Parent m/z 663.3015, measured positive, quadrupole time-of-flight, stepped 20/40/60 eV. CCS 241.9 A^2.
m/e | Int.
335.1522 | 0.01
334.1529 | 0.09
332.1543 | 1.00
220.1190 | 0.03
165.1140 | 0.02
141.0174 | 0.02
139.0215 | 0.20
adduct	[2M+H]+
formula	C16H21N5OS
smiles	C(C)c1ccsc1C(=O)N1CC(N2CCn3c(C)nnc3C2)C1
